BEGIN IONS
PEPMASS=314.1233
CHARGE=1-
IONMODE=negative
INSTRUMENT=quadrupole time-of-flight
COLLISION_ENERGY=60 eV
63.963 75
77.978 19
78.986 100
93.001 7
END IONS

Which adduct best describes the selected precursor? [M-H]-
Molecule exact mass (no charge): 315.1304
m/z 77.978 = CH2O2S-
Q: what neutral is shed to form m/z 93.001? C13H16FNO
Deduce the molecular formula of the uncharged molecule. C15H22FNO3S
Does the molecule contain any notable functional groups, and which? amide, sulfone, benzene ring, aryl fluoride
What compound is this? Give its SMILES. CC(C)CS(=O)(=O)CC(=O)NC(C)(C)c1cccc(F)c1
